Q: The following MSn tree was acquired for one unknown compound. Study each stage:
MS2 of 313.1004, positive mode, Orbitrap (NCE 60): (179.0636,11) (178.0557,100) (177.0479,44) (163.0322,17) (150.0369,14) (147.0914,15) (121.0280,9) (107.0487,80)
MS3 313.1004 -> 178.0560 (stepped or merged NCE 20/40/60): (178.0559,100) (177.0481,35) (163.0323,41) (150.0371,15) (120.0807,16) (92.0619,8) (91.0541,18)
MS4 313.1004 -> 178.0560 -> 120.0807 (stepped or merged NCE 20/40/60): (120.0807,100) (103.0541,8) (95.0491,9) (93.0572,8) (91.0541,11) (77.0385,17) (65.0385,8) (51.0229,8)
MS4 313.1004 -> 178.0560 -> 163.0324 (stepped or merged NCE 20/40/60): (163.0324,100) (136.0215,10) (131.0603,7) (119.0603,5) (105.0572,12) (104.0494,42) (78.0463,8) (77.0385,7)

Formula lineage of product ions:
C17H17N2O2S+ -(C8H7O2)-> C9H10N2S+ -(CH3)-> C8H7N2S+
ADDUCT	[M+H]+
FORMULA	C17H16N2O2S
SMILES	Cc1cc2nc(SCC(=O)c3ccc(O)cc3)[nH]c2cc1C
NAME	2-[(5,6-dimethyl-1H-benzimidazol-2-yl)sulfanyl]-1-(4-hydroxyphenyl)ethanone
